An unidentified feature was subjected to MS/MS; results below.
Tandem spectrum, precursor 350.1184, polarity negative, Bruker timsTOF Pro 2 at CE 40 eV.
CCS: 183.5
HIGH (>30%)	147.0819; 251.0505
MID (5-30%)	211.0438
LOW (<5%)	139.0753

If [M-H]- is correct, the neutral compound is 350.1184 + 1.0073 = 351.1257 Da.
Mass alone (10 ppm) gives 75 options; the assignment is C16H21N3O4S, error +1.1 ppm, RDBE 8.
MS2 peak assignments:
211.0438 C10H11O3S-, loss of C6H9N3O
147.0819 C10H11O-, loss of C6H9N3O3S
These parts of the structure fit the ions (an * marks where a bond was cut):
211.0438 *S(=O)(=O)c1cccc2c1OC(C)(C)C2
147.0819 *c1cccc2c1OC(C)(C)C2
Output: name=2,2-dimethyl-N-[5-(2-methylpropyl)-1,3,4-oxadiazol-2-yl]-2,3-dihydro-1-benzofuran-7-sulfonamide; formula=C16H21N3O4S; smiles=CC(C)Cc1nnc(NS(=O)(=O)c2cccc3c2OC(C)(C)C3)o1
